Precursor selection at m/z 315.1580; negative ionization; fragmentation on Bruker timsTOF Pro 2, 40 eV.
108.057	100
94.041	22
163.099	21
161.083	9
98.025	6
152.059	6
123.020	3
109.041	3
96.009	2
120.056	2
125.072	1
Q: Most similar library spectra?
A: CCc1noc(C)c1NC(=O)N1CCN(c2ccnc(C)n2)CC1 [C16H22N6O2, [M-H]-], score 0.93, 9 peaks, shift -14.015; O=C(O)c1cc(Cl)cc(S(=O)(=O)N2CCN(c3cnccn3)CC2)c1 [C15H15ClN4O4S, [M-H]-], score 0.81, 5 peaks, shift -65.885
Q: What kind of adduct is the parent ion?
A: [M-H]-
Q: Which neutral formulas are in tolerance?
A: C17H23F3O2 (+0.8 ppm), C10H23F3N6S (-1.3 ppm), C15H20N6O2 (+1.6 ppm); 32 CHNOPSFCl formulas within 10 ppm
Q: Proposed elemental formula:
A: C15H20N6O2
Q: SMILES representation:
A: CCc1noc(C)c1NC(=O)N1CCN(c2ncccn2)CC1
